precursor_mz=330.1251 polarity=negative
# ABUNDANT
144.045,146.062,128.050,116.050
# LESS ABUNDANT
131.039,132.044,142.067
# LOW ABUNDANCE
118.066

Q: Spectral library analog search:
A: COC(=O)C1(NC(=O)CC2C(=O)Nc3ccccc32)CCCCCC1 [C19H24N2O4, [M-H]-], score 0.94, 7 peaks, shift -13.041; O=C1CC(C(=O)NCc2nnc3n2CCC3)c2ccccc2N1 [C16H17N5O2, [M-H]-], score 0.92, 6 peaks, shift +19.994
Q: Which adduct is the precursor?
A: [M-H]-
Q: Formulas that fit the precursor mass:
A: C20H17N3O2 (+0.9 ppm), C15H20F3N3S (-1.9 ppm), C14H23Cl2N5 (-2.0 ppm), C10H15F2N9O2 (+2.1 ppm); 54 CHNOPSFCl formulas within 10 ppm
Q: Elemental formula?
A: C20H17N3O2
Q: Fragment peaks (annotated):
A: 146.062 C9H8NO-; 144.045 C9H6NO-; 131.039 C8H5NO-; 128.050 C9H6N-; 116.050 C8H6N-
Q: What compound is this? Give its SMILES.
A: O=C1CC(C(=O)NCc2ccnc3ccccc23)c2ccccc2N1
Q: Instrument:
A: Bruker timsTOF Pro 2
Q: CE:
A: 60 eV
Q: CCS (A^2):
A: 180.4
